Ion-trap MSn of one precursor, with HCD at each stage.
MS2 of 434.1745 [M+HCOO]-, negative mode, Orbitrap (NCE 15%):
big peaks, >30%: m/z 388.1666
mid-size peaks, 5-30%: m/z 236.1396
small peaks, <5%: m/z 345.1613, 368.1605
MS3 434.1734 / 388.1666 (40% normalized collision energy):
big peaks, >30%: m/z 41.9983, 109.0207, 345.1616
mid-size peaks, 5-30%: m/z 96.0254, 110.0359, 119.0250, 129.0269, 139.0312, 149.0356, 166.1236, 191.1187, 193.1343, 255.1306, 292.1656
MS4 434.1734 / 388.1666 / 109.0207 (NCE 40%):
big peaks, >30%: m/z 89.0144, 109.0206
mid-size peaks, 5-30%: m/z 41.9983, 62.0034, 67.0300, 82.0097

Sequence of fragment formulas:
C18H26F2N3O7-, minus CH2O2 gives C17H24F2N3O5-
formula: C17H25F2N3O5
smiles: CCCC(CCC)C(=O)Nc1ccn(C2OC(CO)C(O)C2(F)F)c(=O)n1
